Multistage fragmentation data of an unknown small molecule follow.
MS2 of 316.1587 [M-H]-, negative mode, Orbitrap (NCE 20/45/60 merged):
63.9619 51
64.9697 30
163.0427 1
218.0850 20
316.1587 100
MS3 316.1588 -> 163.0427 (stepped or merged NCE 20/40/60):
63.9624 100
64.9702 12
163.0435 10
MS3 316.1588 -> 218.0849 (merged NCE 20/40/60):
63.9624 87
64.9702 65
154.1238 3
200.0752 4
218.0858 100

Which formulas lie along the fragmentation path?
C15H26NO4S- -(C9H15NO)-> C6H11O3S-
C15H26NO4S- -(C6H10O)-> C9H16NO3S-
Question: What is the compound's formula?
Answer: C15H27NO4S
Question: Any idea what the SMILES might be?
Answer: O=S(=O)(CCC1CCOC1)NC1CCCC12CCOCC2
